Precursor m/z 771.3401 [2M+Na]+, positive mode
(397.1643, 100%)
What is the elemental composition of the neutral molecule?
C22H22N4O2
Which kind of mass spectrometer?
Bruker timsTOF Pro 2
Which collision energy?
40 eV
CCS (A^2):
276.4
